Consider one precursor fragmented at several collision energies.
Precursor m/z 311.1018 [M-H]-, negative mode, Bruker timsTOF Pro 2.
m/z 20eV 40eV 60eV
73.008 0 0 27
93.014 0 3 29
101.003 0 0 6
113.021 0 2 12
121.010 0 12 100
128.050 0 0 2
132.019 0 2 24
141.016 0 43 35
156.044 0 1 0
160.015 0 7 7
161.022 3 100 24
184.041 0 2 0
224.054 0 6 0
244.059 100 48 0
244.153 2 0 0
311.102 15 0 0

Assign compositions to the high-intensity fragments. 244.059 C11H9F3NO2-, 161.022 C7H4F3O-, 141.016 C7H3F2O-, 132.019 C6H3F3-. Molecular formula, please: C15H15F3N2O2. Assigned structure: C=CCOc1ccc(C(F)(F)F)cc1C(=O)NCC(C)C#N. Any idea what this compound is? N-(2-cyano-2-methylethyl)-2-(prop-2-en-1-yloxy)-5-(trifluoromethyl)benzamide.
